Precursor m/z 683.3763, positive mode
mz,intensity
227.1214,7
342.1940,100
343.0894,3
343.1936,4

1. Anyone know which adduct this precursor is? [2M+H]+
2. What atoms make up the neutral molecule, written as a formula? C18H23N5O2
3. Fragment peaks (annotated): 342.1940 C18H24N5O2+
4. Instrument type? Bruker timsTOF Pro 2
5. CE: 40 eV
6. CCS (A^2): 282.9
